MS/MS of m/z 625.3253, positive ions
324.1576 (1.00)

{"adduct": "[2M+Na]+", "formula": "C18H23NO3", "rdbe": "8", "instrument": "Bruker timsTOF Pro 2", "collision_energy": "stepped 20/40/60 eV", "ccs": "265.8"}
